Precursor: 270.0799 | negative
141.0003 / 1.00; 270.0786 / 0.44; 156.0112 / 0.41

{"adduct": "[M-H]-", "formula": "C12H17NO4S", "fragments": "156.0112 C6H6NO2S-; 141.0003 C6H5O2S-", "smiles": "CC(C)CC(NS(=O)(=O)c1ccccc1)C(=O)O", "instrument": "Orbitrap ID-X", "collision_energy": "20% (normalized)"}
